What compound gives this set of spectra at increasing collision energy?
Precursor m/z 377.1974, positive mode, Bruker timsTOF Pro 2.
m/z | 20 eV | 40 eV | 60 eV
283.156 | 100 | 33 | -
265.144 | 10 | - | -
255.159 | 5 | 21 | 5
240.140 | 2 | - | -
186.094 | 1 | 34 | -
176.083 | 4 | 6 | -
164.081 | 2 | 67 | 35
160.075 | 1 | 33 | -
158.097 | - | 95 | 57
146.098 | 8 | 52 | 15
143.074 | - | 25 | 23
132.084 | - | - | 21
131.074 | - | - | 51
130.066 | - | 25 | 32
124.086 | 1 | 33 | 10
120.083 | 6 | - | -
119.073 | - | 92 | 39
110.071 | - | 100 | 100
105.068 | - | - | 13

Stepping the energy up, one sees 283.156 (C16H19N4O+) lose its lead to 110.071 (C5H8N3+).
Give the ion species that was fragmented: [M+H]+
Fragment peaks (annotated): 283.156 C16H19N4O+; 186.094 C12H12NO+; 164.081 C8H10N3O+; 160.075 C10H10NO+; 158.097 C11H12N+; 146.098 C10H12N+; 143.074 C10H9N+; 132.084 C9H10N+
Identify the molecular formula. C22H24N4O2
Structural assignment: Cc1c(COc2ccccc2)cccc1NC1CCN(c2cnn(C)c2)C1=O
